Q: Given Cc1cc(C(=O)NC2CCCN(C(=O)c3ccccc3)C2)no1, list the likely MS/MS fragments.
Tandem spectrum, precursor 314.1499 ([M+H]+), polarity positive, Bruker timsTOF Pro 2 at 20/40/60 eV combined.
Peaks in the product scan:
Dominant [30-100%]:
105.0343 [C7H5O+] 77.0389 [C6H5+]
Intermediate [5-30%]:
314.1506 [C17H20N3O3+] 188.1075 [C12H14NO+] 192.1140 [C10H14N3O+]
Minor [0-5%]:
84.0812 [C5H10N+]
CCS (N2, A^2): 173.0
